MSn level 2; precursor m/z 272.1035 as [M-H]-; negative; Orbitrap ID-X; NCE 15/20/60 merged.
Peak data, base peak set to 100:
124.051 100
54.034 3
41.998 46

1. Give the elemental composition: C14H15N3O3
2. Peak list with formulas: 124.051 C5H6N3O-, 41.998 CNO-
3. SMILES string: Cn1nccc1C(=O)NCC(C(=O)O)c1ccccc1
4. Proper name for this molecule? 3-[(1-methyl-1H-pyrazol-5-yl)formamido]-2-phenylpropanoic acid
